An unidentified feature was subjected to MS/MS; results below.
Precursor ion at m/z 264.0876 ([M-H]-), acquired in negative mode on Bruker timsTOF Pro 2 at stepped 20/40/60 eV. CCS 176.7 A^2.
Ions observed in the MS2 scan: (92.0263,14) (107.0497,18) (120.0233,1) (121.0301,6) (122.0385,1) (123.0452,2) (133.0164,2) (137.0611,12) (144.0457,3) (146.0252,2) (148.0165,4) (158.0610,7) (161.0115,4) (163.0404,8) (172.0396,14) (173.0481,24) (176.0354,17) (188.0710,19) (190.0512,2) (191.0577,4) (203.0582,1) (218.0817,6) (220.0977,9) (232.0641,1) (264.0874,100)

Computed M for [M-H]-: 264.0876 + 1.0073 = 265.0949
A 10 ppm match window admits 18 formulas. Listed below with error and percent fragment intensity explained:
C13H15NO5 -0.6 ppm, 99%
C7H16N5O4P +3.3 ppm, 98%
C9H11N7O3 +9.6 ppm, 94%
Parsimony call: C13H15NO5 (-0.6 ppm, RDBE 7) beats C7H16N5O4P, which covers the fragments equally but needs more heteroatom kinds.
Fragment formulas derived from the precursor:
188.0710 C11H10NO2-, loss of C2H4O3
176.0354 C9H6NO3-, loss of C4H8O2
173.0481 C10H7NO2-, loss of C3H7O3
172.0396 C10H6NO2-, loss of C3H8O3
107.0497 C7H7O-, loss of C6H7NO4
Match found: C13H15NO5 / COc1ccc(C(=O)NC2(C(=O)O)CC2)c(OC)c1
